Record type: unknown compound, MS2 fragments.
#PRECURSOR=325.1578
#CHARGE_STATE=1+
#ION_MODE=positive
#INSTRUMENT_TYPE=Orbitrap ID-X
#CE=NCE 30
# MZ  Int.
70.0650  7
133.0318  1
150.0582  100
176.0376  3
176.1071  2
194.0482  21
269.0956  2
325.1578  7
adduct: [M+H]+
neutral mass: 324.1508
precursor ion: C16H25N2O3S+
formula: C16H24N2O3S
groups: urea; benzene ring; pyrrolidine
smiles: CC(C)(C)c1ccc(NC(=O)N2CCC(S(C)(=O)=O)C2)cc1
